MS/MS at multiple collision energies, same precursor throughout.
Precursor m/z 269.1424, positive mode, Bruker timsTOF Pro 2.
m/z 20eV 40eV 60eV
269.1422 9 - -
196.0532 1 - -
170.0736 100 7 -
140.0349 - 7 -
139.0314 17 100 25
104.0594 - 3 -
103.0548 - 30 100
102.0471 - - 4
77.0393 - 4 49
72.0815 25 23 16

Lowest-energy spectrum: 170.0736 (C9H13ClN+) on top. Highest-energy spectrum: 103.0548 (C8H7+) on top.
{"adduct": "[M+H]+", "formula": "C14H21ClN2O", "smiles": "CC(C)C(N)C(=O)N(C)CCc1ccc(Cl)cc1"}
